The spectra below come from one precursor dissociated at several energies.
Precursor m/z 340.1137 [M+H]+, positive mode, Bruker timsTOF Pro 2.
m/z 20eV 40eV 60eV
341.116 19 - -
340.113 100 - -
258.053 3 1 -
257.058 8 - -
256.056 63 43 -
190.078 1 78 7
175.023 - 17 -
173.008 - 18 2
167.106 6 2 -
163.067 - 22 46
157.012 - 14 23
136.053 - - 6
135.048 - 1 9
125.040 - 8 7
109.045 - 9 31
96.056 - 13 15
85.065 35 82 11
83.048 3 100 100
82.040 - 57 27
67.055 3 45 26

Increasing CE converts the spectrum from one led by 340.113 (C15H19FN3O3S+) to one led by 83.048 (C5H7O+).
Identify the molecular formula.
C15H18FN3O3S
What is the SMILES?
Cc1ccc(S(=O)(=O)Nc2ccnn2C2CCCOC2)c(F)c1
